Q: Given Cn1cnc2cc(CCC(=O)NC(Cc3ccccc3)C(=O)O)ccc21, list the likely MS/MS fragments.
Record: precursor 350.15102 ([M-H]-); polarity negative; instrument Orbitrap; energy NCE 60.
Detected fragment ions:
strong (>30%): 41.99791 [CNO-] 72.00826 147.04382 164.07019
medium (5-30%): 91.05438
weak (<5%): 103.05427
